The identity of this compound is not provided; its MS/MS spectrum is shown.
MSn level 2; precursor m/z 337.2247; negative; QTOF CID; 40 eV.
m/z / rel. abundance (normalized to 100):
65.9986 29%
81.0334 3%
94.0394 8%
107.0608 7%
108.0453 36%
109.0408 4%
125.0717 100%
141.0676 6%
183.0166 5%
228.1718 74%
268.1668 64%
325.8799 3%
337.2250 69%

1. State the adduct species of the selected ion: [M-H]-
2. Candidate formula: C17H30N4O3
3. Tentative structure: CCC1CN(CC(=O)Nc2cc(C(C)C)no2)CCN1CC(C)O
